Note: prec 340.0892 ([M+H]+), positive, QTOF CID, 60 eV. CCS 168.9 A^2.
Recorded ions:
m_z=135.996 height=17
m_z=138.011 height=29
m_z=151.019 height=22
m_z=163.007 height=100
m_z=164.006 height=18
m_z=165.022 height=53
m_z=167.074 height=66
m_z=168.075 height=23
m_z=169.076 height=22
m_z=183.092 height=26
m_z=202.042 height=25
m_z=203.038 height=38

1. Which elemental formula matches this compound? C15H18ClN3O2S
2. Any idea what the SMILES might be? C1CN(c2c(Cl)cccc2C#N)CCC1N1CCCS1(=O)=O
3. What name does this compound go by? 3-chloro-2-[4-(1,1-dioxo-1lambda6,2-thiazolidin-2-yl)piperidin-1-yl]benzonitrile
